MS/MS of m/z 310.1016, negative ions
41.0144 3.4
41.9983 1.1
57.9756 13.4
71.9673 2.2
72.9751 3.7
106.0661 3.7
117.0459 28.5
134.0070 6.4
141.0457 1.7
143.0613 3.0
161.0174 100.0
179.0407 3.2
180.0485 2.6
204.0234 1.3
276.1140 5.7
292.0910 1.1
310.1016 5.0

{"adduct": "[M-H]-", "neutral_mass": "311.1092", "candidate_formulas": "C17H17N3OS (-1.1 ppm), C9H19ClFN7S (-2.1 ppm), C11H20Cl2FN5 (+2.9 ppm), C10H14FN9S (+3.8 ppm), C18H18NO2P (+4.4 ppm); 19 CHNOPSFCl formulas within 5 ppm", "formula": "C17H17N3OS", "precursor_ion": "C17H16N3OS-", "fragments": "161.0174 C8H5N2S-, 117.0459 C7H5N2-, 57.9756 CNS-", "groups": "amide; thioether; benzene ring; imidazole", "smiles": "Cc1ccc(NC(=O)CSCc2nc3ccccc3[nH]2)cc1", "name": "2-[(1H-benzimidazol-2-ylmethyl)sulfanyl]-N-(4-methylphenyl)acetamide", "instrument": "Orbitrap ID-X, MSn scans merged into one pseudo-MS2", "collision_energy": "merged NCE 20/30/40/45/60"}
